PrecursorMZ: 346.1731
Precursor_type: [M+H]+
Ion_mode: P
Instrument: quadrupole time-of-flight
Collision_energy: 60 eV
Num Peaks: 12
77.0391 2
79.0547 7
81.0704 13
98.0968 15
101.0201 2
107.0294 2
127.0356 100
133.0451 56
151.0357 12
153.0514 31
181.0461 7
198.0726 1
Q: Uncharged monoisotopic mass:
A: 345.1653
Q: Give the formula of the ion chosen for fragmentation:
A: C19H22F2N3O+
Q: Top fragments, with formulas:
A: 153.0514 C9H7F2+, 133.0451 C9H6F+, 127.0356 C7H5F2+, 98.0968 C6H12N+, 81.0704 C6H9+
Q: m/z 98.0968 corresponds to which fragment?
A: C6H12N+
Q: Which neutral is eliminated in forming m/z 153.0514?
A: C10H15N3O
Q: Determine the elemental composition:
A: C19H21F2N3O
Q: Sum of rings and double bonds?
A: 10
Q: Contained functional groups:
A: amide, benzene ring, pyrazole, aryl fluoride
Q: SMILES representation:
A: O=C(NC1CCCCC1n1cccn1)C1CC1c1c(F)cccc1F
